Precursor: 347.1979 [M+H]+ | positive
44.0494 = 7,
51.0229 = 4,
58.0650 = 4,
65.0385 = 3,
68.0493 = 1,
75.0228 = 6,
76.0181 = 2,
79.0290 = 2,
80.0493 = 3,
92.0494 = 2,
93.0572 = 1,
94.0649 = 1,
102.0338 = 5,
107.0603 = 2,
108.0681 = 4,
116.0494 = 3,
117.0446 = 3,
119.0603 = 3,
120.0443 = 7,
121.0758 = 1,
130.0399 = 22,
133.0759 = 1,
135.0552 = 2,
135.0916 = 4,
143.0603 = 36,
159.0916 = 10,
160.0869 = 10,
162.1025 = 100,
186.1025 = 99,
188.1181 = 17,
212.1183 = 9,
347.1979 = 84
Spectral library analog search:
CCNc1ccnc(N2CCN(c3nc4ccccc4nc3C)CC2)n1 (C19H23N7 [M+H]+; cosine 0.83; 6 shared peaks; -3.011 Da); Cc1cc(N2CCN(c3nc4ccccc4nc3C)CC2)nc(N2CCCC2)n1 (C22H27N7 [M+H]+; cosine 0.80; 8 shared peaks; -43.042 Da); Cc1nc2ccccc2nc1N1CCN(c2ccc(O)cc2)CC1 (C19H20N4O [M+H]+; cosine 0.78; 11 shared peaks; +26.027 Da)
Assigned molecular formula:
C20H22N6
Key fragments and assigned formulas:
188.1181 C11H14N3+, 186.1025 C11H12N3+, 162.1025 C9H12N3+, 143.0603 C9H7N2+, 130.0399 C7H4N3+
What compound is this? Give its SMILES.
n1nc(C2CC2)ccc1N1CCN(c2nc3ccccc3nc2C)CC1
MS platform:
Orbitrap ID-X, MSn scans merged into one pseudo-MS2
Collision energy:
NCE 20/40/45/60 merged
